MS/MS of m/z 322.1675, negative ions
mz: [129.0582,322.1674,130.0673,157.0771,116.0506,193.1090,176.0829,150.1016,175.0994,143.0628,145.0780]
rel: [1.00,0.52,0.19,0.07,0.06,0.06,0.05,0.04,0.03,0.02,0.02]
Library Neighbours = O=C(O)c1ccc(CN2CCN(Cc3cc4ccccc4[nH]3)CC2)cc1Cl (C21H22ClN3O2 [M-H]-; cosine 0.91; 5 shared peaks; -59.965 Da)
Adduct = [M-H]-
Candidate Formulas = C18H21N5O (+0.5 ppm), C12H23F2N5O3 (-6.6 ppm), C15H25N5OS (-9.9 ppm); 22 CHNOPSFCl formulas within 10 ppm
Formula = C18H21N5O
Precursor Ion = C18H20N5O-
Fragments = 193.1090 C9H13N4O-; 157.0771 C10H9N2-; 130.0673 C9H8N-; 129.0582 C9H7N-; 116.0506 C8H6N-
Groups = amide; secondary amine; benzene ring; indole; pyrazole
Smiles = n12ncc(C(N)=O)c1CC(CNCc1cccc3[nH]ccc13)CC2
Instrument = Bruker timsTOF Pro 2
Collision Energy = 40 eV
Ccs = 172.7
